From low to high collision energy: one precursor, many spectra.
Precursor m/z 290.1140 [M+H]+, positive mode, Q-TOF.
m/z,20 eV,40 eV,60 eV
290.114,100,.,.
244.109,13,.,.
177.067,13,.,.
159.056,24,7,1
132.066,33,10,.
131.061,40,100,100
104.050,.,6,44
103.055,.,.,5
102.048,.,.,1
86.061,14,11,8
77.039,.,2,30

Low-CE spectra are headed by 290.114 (C14H16N3O4+); high-CE spectra are headed by 131.061 (C8H7N2+).
{"fragments": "244.109 C13H14N3O2+, 159.056 C9H7N2O+, 132.066 C5H10NO3+, 131.061 C8H7N2+, 86.061 C4H8NO+, 77.039 C6H5+", "formula": "C14H15N3O4", "name": "4-[2-(1H-indazol-3-yl)acetyl]morpholine-2-carboxylic acid", "smiles": "O=C(O)C1CN(C(=O)Cc2n[nH]c3ccccc23)CCO1"}
